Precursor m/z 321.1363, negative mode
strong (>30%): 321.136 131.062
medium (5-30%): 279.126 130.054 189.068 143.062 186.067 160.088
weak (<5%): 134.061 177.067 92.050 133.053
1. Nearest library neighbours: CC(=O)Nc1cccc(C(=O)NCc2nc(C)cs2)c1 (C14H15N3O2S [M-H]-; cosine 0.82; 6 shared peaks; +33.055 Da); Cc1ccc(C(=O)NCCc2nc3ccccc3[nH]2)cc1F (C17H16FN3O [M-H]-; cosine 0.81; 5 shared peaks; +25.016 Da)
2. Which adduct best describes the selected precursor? [M-H]-
3. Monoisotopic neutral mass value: 322.1430
4. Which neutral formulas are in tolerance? C12H23ClF4N2O (+0.2 ppm), C18H18N4O2 (+1.9 ppm), C17H23ClN2O2 (-3.8 ppm); 38 CHNOPSFCl formulas within 10 ppm
5. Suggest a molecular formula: C18H18N4O2
6. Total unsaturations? 12
7. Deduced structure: CC(=O)Nc1ccc(C(=O)NCCc2nc3ccccc3[nH]2)cc1
8. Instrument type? Bruker timsTOF Pro 2
9. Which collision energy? stepped 20/40/60 eV
10. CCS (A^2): 183.8
